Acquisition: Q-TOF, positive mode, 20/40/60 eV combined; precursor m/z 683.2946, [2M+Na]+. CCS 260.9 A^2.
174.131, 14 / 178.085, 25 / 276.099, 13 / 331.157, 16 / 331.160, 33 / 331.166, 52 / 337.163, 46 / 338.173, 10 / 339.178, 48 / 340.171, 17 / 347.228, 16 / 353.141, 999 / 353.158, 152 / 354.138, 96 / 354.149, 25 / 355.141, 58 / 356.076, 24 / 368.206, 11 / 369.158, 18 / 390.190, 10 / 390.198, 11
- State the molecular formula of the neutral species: C17H22N4OS
- Resolved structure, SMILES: CCc1nc(C)c(C(C)N(C)C(=O)c2cnc(C3CC3)nc2)s1
